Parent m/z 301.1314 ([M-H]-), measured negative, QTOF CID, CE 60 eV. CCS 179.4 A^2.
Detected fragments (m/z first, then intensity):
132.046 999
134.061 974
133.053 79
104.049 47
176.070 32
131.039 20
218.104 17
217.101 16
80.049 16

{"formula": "C15H18N4O3", "smiles": "CC(C)(NC(=O)c1cc2c([nH]c1=O)CCC2)c1nc(C)no1", "name": "N-[2-(3-methyl-1,2,4-oxadiazol-5-yl)propan-2-yl]-2-oxo-1H,2H,5H,6H,7H-cyclopenta[b]pyridine-3-carboxamide"}
